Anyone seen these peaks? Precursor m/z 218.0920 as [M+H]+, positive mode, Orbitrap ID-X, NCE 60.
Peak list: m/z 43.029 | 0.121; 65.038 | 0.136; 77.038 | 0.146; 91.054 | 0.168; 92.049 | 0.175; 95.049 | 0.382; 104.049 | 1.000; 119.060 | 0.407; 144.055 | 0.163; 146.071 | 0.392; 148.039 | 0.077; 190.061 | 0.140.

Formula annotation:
C11H11N3O2
Assigned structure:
O=C(O)c1ccc(-c2nncn2CC)cc1
